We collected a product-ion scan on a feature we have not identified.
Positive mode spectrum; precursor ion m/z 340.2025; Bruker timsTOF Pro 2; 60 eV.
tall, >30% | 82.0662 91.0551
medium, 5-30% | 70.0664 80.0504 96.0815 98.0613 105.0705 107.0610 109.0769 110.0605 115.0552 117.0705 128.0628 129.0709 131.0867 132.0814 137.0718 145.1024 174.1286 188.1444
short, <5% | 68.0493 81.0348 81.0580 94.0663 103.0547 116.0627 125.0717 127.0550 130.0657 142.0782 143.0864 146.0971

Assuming [M+H]+, subtracting the adduct gives 340.2025 - 1.0073 = 339.1952 Da for the neutral.
Entry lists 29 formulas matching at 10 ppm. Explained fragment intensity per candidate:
C20H25N3O2 +1.6 ppm, 94%
C17H26FN3O3 -1.8 ppm, 94%
C15H26ClN7 +4.1 ppm, 90%
C13H22FN9O +6.2 ppm, 94%
C17H29N3O2S -8.3 ppm, 93%
Fragment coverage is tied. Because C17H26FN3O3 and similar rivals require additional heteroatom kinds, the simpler C20H25N3O2 is chosen (+1.6 ppm; RDBE 10).
Assign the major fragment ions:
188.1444 C13H18N+, loss of C7H8N2O2
137.0718 C7H9N2O+, loss of C13H17NO
129.0709 C10H9+, loss of C10H17N3O2
117.0705 C9H9+, loss of C11H17N3O2
105.0705 C8H9+, loss of C12H17N3O2
98.0613 C5H8NO+, loss of C15H18N2O
96.0815 C6H10N+, loss of C14H16N2O2
91.0551 C7H7+, loss of C13H19N3O2; benzyl/tropylium
82.0662 C5H8N+, loss of C15H18N2O2
Cleavage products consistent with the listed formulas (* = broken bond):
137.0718 *Cn1cnc(C)c(C)c1=O
105.0705 *C(*)Cc1ccccc1
96.0815 *CC1CCN(*)CC1
91.0551 *Cc1ccccc1
Record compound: 3-[2-(4-benzylpiperidin-1-yl)-2-oxoethyl]-5,6-dimethyl-3,4-dihydropyrimidin-4-one [C20H25N3O2] Cc1ncn(CC(=O)N2CCC(Cc3ccccc3)CC2)c(=O)c1C
